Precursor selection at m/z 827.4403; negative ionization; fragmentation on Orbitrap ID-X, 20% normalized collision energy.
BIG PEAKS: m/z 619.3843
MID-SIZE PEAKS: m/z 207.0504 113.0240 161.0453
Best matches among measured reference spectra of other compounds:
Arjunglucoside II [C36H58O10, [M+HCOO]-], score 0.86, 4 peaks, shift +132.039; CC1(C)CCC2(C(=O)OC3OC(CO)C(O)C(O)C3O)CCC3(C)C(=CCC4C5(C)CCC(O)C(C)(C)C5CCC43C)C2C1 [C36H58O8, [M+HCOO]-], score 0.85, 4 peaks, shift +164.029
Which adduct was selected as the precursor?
[M+HCOO]-
Predicted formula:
C41H66O14
What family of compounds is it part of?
Lipids and lipid-like molecules > Prenol lipids > Terpene glycosides
What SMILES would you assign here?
CC1(C)CCC2(C(=O)OC3OC(CO)C(O)C(O)C3O)CCC3(C)C(=CCC4C5(C)CC(O)C(OC6OCC(O)C(O)C6O)C(C)(CO)C5CCC43C)C2C1
Can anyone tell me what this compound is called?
3-Ara-28-Glc-Bayogenin
Biological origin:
Medicago arabica
